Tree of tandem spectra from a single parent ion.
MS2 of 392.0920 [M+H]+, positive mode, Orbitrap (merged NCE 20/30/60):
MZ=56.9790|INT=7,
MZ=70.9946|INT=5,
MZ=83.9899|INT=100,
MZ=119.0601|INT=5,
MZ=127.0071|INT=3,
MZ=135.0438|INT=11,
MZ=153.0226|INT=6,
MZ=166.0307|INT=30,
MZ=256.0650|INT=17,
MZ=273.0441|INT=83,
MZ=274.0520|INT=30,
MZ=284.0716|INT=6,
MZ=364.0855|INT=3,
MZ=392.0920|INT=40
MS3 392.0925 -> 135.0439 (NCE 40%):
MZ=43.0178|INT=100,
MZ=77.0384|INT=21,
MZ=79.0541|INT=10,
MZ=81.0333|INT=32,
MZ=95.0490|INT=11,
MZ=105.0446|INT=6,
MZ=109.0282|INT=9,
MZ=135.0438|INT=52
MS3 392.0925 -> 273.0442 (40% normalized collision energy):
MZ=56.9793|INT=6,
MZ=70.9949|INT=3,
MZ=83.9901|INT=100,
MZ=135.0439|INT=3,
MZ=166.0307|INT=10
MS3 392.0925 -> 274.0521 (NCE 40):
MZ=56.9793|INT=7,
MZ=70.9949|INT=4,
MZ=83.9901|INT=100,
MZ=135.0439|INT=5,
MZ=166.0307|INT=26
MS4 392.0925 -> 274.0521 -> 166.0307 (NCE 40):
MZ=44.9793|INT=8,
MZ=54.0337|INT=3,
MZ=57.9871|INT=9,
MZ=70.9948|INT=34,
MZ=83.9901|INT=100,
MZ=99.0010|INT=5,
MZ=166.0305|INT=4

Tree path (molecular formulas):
C18H14N7O2S+ -(C10H7N7S)-> C8H7O2+
C18H14N7O2S+ -(C6H5N3)-> C12H9N4O2S+
C18H14N7O2S+ -(C6H4N3)-> C12H10N4O2S+ -(C6H4O2)-> C6H6N4S+
- Suggest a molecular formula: C18H13N7O2S
- Best-matching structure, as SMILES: c1ccc2c(c1)OCC(c1nn3c(Cn4nnc5ccccc54)nnc3s1)O2
